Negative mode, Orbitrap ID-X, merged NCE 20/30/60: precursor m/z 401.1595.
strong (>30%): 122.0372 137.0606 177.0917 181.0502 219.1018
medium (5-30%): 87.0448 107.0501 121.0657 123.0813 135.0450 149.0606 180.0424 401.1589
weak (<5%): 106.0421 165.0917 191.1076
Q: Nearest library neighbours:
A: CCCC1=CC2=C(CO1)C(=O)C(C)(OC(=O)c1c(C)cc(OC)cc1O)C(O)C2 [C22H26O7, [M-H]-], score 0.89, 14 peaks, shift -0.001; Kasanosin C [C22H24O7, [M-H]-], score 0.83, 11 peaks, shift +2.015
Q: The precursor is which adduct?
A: [M-H]-
Q: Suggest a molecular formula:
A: C22H26O7
Q: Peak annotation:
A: 219.1018 C13H15O3-, 181.0502 C9H9O4-, 177.0917 C11H13O2-, 149.0606 C9H9O2-, 137.0606 C8H9O2-, 135.0450 C8H7O2-, 122.0372 C7H6O2-, 107.0501 C7H7O-
Q: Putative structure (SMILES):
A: CCCC1=CC2=C(CO1)C(=O)C(C)(O)C(OC(=O)c1c(C)cc(OC)cc1O)C2
